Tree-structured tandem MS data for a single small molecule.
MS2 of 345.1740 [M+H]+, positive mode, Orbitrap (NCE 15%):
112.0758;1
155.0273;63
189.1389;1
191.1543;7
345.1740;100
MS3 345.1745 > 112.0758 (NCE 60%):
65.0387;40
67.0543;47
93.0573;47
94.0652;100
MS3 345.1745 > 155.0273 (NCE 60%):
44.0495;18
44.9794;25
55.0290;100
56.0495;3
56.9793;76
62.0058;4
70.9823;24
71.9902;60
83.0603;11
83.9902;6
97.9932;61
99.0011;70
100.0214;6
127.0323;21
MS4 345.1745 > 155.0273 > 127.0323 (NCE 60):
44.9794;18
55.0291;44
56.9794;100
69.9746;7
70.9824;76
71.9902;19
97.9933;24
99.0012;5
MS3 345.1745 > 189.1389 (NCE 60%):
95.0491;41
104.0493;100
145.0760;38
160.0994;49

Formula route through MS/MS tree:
C18H25N4OS+ -(C12H15N3S)-> C6H10NO+
C18H25N4OS+ -(C12H18N2)-> C6H7N2OS+ -(CO)-> C5H7N2S+
C18H25N4OS+ -(C6H8N2OS)-> C12H17N2+
Elemental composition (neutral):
C18H24N4OS
Annotation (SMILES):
C1C(CC)N(C(=O)c2cnc(NCC)s2)CCN1c1ccccc1
